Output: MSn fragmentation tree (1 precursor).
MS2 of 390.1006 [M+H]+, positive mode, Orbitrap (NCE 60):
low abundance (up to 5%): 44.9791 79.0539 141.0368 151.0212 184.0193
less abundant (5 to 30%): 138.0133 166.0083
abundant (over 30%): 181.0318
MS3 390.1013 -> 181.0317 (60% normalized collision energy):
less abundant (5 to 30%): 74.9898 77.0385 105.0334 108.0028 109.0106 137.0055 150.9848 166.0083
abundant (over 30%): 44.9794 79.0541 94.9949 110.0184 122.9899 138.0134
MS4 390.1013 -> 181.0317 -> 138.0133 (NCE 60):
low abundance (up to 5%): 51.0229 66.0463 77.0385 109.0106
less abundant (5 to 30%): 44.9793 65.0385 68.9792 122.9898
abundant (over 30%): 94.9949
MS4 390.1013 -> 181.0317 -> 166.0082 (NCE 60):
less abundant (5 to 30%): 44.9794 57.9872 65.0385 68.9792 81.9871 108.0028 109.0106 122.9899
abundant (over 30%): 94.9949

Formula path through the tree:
C19H20NO6S+ -(C10H11NO4)-> C9H9O2S+ -(C2H3O)-> C7H6OS+
C19H20NO6S+ -(C10H11NO4)-> C9H9O2S+ -(CH3)-> C8H6O2S+
Which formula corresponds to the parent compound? C19H19NO6S
What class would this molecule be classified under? Anilides
Structure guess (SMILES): COC(=O)c1ccc(C(=O)OC)c(NC(=O)c2ccc(SC)cc2OC)c1
